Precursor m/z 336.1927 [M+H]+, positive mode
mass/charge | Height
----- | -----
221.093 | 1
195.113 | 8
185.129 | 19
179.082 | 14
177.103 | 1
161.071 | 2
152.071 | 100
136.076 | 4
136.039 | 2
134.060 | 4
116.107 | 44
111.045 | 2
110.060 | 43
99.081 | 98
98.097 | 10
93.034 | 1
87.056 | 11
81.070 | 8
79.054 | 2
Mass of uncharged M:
335.1845
What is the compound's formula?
C17H25N3O4
Assign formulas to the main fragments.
152.071 C8H10NO2+; 116.107 C6H14NO+; 99.081 C6H11O+
Identify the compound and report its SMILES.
CC(=O)Nc1cccc(OCCNC(=O)NC(C)C2CCCO2)c1
Instrument:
Bruker timsTOF Pro 2
Which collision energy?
40 eV
Collision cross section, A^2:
173.6
